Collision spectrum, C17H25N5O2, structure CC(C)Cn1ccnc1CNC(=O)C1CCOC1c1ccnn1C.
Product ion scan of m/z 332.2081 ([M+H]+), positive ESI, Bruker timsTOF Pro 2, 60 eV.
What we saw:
80.0501 3 C5H6N+
81.0454 100 C4H5N2+
83.0611 10 C4H7N2+
94.0662 3 C6H8N+
95.0609 14 C5H7N2+
96.0814 7
121.0768 4 C7H9N2+
122.0841 6 C7H10N2+
124.0513 8 C5H6N3O+
133.0767 3 C8H9N2+
137.1078 23 C8H13N2+
153.1028 3 C8H13N2O+
CCS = 176.2
